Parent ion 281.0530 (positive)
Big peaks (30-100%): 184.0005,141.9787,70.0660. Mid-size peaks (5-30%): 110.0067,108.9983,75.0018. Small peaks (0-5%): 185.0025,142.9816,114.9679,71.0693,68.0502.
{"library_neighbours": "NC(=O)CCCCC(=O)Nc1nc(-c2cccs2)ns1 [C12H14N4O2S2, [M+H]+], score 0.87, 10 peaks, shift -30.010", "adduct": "[M+H]+", "candidate_formulas": "C7H15ClF2N2O3S (-1.0 ppm), C11H12N4OS2 (+1.7 ppm), C11H15ClFO3P (+9.2 ppm), C5H12ClF3N6S (-9.8 ppm); 53 CHNOPSFCl formulas within 10 ppm", "formula": "C11H12N4OS2", "precursor_ion": "C11H13N4OS2+", "diagnostic_ions": "70.0660 = pyrrolinium (proline/pyrrolidine immonium)", "groups": "amide, secondary amine, pyrrolidine, thiophene", "smiles": "O=C(Nc1nc(-c2cccs2)ns1)C1CCCN1", "instrument": "Bruker timsTOF Pro 2", "collision_energy": "40 eV", "ccs": "165.9"}
